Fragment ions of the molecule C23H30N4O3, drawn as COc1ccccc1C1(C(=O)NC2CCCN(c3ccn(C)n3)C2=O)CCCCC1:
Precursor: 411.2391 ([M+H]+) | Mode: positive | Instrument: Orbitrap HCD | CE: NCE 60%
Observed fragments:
- +++ (30-100%): 121.0649 [C8H9O+]
- ++ (5-30%): 91.0542 [C7H7+] 93.0699 [C7H9+] 109.0648 [C7H9O+]
- + (0-5%): 119.0605 [C7H7N2+] 150.1029 [C8H12N3+]
